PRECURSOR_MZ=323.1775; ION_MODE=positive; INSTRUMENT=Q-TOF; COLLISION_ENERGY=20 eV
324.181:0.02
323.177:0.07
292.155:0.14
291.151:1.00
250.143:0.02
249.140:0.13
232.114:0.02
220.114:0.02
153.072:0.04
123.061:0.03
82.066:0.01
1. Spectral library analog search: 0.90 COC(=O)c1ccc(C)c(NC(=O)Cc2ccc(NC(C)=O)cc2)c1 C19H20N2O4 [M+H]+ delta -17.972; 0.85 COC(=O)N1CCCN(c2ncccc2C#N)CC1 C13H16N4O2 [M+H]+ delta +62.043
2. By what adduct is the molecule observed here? [M+H]+
3. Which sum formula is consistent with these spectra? C17H23FN2O3
4. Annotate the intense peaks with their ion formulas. 291.151 C16H20FN2O2+, 249.140 C14H18FN2O+, 153.072 C9H10FO+
5. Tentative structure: COCc1cc(CNC(=O)C2(C)CCN(C(C)=O)C2)ccc1F
